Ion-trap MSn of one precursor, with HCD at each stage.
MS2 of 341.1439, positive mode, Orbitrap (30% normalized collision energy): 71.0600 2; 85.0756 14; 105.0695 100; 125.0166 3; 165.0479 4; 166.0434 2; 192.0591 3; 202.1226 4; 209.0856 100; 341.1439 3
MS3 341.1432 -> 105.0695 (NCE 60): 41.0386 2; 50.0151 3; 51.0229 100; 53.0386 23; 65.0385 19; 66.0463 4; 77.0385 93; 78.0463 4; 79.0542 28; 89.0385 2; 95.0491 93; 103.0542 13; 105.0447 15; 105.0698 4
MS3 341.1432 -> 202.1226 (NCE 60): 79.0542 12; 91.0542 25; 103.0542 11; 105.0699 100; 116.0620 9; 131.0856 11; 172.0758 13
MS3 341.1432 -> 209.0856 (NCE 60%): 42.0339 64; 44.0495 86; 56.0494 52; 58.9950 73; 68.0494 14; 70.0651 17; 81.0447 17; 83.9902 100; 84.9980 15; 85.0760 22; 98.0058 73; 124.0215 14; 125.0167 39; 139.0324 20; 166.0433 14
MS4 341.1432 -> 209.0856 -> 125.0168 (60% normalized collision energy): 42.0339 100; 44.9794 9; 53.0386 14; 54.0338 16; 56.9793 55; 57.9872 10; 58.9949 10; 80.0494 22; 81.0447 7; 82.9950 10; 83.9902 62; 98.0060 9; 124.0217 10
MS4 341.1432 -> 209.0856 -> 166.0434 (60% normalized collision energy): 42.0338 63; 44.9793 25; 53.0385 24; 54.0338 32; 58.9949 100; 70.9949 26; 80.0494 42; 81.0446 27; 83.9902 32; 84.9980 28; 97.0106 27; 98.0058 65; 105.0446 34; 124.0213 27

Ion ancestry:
C18H21N4OS+ -(C10H12N4OS)-> C8H9+
C18H21N4OS+ -(C5H5N3S)-> C13H16NO+
C18H21N4OS+ -(C9H8O)-> C9H13N4S+ -(C4H8N2)-> C5H5N2S+
C18H21N4OS+ -(C9H8O)-> C9H13N4S+ -(C2H5N)-> C7H8N3S+
Which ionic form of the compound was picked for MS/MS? [M+H]+. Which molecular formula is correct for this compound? C18H20N4OS. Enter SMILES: Cc1ccc(CC(=O)N2CCN(c3snc(C)c3C#N)CC2)cc1.
